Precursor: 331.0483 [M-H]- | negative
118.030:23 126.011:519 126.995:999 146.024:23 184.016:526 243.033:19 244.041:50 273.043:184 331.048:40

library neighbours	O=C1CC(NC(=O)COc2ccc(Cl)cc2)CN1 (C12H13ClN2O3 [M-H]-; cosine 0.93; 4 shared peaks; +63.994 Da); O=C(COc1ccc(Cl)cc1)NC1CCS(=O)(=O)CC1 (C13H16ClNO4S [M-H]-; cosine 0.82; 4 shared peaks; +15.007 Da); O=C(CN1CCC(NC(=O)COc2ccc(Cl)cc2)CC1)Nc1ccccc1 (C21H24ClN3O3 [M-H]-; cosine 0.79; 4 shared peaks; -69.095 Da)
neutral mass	332.0564
formula	C16H13ClN2O4
fragments	273.043 C14H10ClN2O2-; 184.016 C8H7ClNO2-; 126.995 C6H4ClO-
smiles	O=C(COc1cccc(Cl)c1)NN=Cc1ccc2c(c1)OCO2
instrument	Orbitrap ID-X, MSn scans merged into one pseudo-MS2
collision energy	stepped or merged NCE 20/30/40/60
